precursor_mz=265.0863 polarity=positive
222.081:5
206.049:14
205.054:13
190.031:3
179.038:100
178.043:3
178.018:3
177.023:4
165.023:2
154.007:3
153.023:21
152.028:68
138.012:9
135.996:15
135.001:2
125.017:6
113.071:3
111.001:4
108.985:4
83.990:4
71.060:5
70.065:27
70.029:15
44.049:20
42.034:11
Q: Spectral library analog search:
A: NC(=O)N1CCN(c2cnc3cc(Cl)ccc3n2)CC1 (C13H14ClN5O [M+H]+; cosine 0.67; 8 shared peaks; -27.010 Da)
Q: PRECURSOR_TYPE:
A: [M+H]+
Q: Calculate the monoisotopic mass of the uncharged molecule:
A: 264.0793
Q: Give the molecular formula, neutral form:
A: C10H12N6OS
Q: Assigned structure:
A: NC(=O)N1CCN(c2ncnc3scnc23)CC1
Q: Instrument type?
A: Orbitrap ID-X
Q: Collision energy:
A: NCE 60%
